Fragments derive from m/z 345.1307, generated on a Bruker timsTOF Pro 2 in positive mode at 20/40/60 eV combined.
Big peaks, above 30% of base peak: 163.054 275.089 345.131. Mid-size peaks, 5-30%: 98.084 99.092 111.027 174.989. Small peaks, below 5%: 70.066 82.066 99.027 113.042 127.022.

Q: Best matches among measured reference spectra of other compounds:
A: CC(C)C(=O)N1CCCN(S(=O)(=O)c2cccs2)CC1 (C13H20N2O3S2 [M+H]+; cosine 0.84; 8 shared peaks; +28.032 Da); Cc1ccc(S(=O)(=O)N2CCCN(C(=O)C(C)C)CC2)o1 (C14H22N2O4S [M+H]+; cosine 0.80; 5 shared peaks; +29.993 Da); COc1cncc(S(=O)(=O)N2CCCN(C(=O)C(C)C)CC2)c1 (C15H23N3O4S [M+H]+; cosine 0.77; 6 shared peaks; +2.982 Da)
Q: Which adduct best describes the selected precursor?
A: [M+H]+
Q: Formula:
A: C15H24N2O3S2
Q: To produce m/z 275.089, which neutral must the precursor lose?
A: C4H6O
Q: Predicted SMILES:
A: Cc1cc(C)c(S(=O)(=O)N2CCCN(C(=O)C(C)C)CC2)s1
